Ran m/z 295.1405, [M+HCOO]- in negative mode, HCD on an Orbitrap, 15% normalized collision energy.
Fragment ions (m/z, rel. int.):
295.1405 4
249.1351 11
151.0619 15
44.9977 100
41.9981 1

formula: C12H18N4O2
smiles: O=C(NCCC1(O)CCC1)NCc1cccnn1
